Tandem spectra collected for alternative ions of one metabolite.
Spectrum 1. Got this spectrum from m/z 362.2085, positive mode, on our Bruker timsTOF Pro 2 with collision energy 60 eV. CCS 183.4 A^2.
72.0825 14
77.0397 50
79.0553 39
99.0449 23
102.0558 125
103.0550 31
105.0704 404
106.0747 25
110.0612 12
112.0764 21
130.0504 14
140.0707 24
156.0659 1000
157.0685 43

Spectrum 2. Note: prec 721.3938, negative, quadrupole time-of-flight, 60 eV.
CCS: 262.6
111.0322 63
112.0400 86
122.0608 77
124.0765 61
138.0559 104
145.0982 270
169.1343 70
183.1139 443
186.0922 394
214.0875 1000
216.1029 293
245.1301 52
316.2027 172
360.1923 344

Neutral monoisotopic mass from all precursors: 361.2012 from 362.2085 as [M+H]+, 361.2005 from 721.3938 as [2M-H]-.
1. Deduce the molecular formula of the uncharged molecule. C19H27N3O4
2. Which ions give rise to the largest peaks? from the [M+H]+ precursor, 156.0659 C7H10NO3+, 105.0704 C8H9+, 102.0558 C4H8NO2+, 79.0553 C6H7+, 77.0397 C6H5+
3. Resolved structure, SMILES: Cc1ccc(CN2CC(C(=O)N(CCN(C)C)CC(=O)O)CC2=O)cc1
